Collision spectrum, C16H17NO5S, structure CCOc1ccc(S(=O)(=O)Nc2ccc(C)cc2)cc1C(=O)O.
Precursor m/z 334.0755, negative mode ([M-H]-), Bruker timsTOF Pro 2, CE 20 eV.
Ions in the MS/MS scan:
76.0326,3(C6H4-)  106.0673,11(C7H8N-)  121.0310,6(C7H5O2-)  139.9928,19(C6H4O2S-)  141.0009,19(C6H5O2S-)  155.9886,3(C6H4O3S-)  168.9966,19(C7H5O3S-)  169.0199,5  170.0296,5(C7H8NO2S-)  185.0268,41(C8H9O3S-)  226.1236,5  246.0590,100(C13H12NO2S-)  262.0545,64(C13H12NO3S-)
